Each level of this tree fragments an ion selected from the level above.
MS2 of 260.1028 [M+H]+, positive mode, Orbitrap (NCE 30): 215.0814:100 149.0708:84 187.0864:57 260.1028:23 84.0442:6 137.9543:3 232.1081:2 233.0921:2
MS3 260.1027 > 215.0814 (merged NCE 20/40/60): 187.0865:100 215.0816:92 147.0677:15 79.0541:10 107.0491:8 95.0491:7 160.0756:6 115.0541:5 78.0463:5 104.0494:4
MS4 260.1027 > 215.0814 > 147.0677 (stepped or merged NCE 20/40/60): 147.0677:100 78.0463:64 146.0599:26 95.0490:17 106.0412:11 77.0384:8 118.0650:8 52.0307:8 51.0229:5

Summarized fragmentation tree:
C13H14N3O3+ -(CH3NO)-> C12H11N2O2+
FORMULA: C13H13N3O3
SMILES: Cc1ccc2oc(NC3CCC(=O)NC3=O)nc2c1
